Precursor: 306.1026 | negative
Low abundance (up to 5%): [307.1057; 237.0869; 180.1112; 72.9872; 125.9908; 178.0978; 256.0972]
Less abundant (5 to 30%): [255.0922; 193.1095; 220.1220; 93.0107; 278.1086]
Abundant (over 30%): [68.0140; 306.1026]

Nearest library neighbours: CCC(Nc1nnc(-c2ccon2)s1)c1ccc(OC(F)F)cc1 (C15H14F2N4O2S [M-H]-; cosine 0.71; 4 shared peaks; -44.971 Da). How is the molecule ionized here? [M-H]-. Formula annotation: C13H17N5O2S. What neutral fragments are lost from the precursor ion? CO (carbon monoxide) to 278.1086. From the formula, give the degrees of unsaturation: 8. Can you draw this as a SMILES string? C(CC)N1CC(CNc2nnc(-c3ccon3)s2)CC1=O. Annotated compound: 4-({[5-(1,2-oxazol-3-yl)-1,3,4-thiadiazol-2-yl]amino}methyl)-1-propylpyrrolidin-2-one. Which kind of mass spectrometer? Bruker timsTOF Pro 2. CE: 20 eV. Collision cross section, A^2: 186.3.
